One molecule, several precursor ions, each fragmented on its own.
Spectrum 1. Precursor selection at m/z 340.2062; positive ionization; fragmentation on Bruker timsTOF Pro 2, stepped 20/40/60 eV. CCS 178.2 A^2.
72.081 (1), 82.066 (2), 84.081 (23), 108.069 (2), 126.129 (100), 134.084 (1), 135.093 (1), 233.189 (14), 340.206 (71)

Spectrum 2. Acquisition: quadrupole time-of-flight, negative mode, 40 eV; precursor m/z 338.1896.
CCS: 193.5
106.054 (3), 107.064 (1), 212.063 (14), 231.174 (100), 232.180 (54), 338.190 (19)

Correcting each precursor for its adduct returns 339.1989 from 340.2062 as [M+H]+, 339.1969 from 338.1896 as [M-H]-.
1. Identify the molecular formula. C17H29N3O2S
2. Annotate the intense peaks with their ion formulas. from the [M-H]- precursor, 232.180 C14H22N3-
3. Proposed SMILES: CCCS(=O)(=O)Nc1cccc(NC2CCN(C(C)C)CC2)c1
